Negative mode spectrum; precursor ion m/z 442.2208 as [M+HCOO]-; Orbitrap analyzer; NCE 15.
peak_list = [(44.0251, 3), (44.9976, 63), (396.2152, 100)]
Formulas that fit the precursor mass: C20H27N7O2 (-0.1 ppm), C17H36NO7P (-0.9 ppm), C19H37ClFNO2S (+2.1 ppm), C18H32N5O3P (-4.2 ppm); 27 CHNOPSFCl formulas within 5 ppm. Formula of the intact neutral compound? C20H27N7O2. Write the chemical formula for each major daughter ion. 396.2152 C20H26N7O2-. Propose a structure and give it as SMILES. O=C(CN1CCN(C(=O)NCc2cccnc2-n2ccnc2)CC1)N1CCCC1.
